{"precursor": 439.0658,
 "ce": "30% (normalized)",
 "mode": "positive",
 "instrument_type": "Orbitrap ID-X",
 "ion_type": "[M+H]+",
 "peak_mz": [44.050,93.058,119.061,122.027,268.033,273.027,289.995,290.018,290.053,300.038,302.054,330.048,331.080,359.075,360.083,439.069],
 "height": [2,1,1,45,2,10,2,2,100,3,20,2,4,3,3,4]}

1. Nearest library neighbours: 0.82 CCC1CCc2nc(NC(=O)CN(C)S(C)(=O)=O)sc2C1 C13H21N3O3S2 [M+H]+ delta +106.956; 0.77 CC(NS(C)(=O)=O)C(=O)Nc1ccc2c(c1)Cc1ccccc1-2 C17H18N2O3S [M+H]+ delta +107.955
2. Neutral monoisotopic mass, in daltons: 438.0587
3. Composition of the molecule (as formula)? C18H19ClN4O3S2
4. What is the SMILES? Cc1cc(Cl)cc2sc(N(Cc3ccccn3)C(=O)CN(C)S(C)(=O)=O)nc12
